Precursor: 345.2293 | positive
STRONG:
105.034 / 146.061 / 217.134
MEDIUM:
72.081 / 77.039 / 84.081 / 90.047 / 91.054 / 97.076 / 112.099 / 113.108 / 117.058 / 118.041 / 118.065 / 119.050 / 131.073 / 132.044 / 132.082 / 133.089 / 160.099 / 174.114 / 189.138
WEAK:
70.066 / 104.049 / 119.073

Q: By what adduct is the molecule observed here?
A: [M+H]+
Q: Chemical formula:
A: C19H28N4O2
Q: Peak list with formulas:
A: 217.134 C13H17N2O+; 146.061 C9H8NO+; 105.034 C7H5O+
Q: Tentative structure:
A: C1CN(CC)CCN1c1ccc(C(=O)N2CCCNC(=O)C2C)cc1
Q: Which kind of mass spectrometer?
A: Bruker timsTOF Pro 2
Q: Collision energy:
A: 60 eV
Q: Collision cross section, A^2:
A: 190.7
